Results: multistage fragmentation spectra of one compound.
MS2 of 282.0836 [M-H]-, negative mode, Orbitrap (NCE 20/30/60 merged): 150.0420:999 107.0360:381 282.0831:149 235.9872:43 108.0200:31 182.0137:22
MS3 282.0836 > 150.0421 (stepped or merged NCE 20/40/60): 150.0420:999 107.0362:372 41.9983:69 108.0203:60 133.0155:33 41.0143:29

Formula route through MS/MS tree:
C10H12N5O5- -(C5H8O4)-> C5H4N5O-
Identify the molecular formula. C10H13N5O5
Which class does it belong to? Nucleosides, nucleotides, and analogues > Purine nucleosides
Identify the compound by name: isoguanosine
Can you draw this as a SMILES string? Nc1[nH]c(=O)nc2c1ncn2C1OC(CO)C(O)C1O
Most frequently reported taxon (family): Euphorbiaceae
